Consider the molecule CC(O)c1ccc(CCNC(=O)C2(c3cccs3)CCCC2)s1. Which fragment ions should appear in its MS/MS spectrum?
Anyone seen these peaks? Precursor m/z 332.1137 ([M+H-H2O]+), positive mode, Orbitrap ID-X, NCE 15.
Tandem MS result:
strong (>30%): 137.0420 [C8H9S+]
medium (5-30%): 151.0576 [C9H11S+] 222.0950 [C12H16NOS+] 196.0792 [C10H14NOS+]
weak (<5%): 332.1137 [C18H22NOS2+]
